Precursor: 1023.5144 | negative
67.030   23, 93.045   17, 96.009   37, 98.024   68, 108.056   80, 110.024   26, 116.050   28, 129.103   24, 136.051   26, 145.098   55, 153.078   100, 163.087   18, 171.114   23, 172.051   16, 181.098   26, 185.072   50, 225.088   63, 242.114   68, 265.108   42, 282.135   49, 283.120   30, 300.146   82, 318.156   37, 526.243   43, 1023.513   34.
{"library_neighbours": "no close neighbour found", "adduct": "[M-H]-", "formula": "C50H68N14O10", "smiles": "CCCCC(NC(C)=O)C(=O)NC1CC(=O)NCCCCC(C(=O)O)NC(=O)C(Cc2c[nH]c3ccccc23)NC(=O)C(CCCN=C(N)N)NC(=O)C(Cc2ccccc2)NC(=O)C(Cc2cnc[nH]2)NC1=O", "name": "Bremelanotide", "instrument": "Orbitrap ID-X, MSn scans merged into one pseudo-MS2", "collision_energy": "merged NCE 20/40/45/60"}
